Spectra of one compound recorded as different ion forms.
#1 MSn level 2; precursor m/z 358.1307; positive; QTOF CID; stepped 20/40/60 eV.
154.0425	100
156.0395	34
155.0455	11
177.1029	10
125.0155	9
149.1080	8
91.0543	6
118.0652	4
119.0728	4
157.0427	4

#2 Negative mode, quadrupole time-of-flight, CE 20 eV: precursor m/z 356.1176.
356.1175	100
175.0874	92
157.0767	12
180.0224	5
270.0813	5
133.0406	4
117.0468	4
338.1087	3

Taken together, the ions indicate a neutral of 357.1234 from 358.1307 as [M+H]+; 357.1249 from 356.1176 as [M-H]-.
- Write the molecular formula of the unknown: C19H20ClN3O2
- For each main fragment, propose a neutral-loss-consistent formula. from the [M+H]+ precursor, 177.1029 C10H13N2O+; 154.0425 C8H9ClN+; 149.1080 C9H13N2+; 125.0155 C7H6Cl+; 91.0543 C7H7+
- Output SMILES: Cc1cc(Cl)ccc1NCC(=O)N1c2ccccc2NC(=O)C1(C)C
- Compound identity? 4-{2-[(4-chloro-2-methylphenyl)amino]acetyl}-3,3-dimethyl-1,2,3,4-tetrahydroquinoxalin-2-one
